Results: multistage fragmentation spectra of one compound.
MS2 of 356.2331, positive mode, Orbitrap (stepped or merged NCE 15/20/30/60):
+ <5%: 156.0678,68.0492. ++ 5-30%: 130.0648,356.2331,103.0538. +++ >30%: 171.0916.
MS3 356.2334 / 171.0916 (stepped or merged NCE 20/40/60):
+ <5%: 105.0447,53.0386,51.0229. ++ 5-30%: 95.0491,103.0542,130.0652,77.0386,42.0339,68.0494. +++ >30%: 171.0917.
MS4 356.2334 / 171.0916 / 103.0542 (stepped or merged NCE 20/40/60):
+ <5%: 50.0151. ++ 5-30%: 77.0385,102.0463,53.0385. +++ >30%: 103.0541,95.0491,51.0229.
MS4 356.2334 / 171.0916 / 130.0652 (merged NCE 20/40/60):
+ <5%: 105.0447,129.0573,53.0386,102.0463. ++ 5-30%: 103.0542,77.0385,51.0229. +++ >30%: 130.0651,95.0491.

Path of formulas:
C21H30N3O2+, minus C10H19NO2 gives C11H11N2+, minus C3H4N2 gives C8H7+
C21H30N3O2+, minus C10H19NO2 gives C11H11N2+, minus C2H3N gives C9H8N+
By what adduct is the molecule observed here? [M+H]+. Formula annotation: C21H29N3O2. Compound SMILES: Cc1nn(-c2ccccc2)cc1CNCC1CCC2(CCOCC2)C1O.
